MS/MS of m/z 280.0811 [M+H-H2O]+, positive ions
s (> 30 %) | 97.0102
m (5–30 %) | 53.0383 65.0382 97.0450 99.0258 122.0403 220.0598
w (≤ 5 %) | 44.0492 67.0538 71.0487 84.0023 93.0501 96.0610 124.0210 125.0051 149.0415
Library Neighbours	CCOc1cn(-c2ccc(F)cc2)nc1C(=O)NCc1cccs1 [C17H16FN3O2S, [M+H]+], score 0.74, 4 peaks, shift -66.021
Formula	C12H16BNO5S
Precursor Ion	C12H15BNO4S+
Smiles	O=C(O)CC1CCC(NC(=O)Cc2cccs2)B(O)O1
Name	Vaborbactam
Instrument	Orbitrap ID-X
Collision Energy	NCE 60%
